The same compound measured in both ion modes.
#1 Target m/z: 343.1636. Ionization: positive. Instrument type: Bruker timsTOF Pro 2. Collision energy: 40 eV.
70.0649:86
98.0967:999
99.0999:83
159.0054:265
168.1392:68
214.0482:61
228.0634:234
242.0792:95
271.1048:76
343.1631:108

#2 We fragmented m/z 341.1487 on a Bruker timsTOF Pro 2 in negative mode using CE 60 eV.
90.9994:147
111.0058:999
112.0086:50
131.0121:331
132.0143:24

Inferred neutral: 342.1563 from 343.1636 as [M+H]+, 342.1560 from 341.1487 as [M-H]-
Formula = C17H21F3N2O2
Fragments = from the [M-H]- precursor, 131.0121 C6H2F3-, 90.9994 C6F-
Smiles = C1CC(NC(=O)c2cc(F)c(F)c(F)c2)CCN1CC1CCOC1
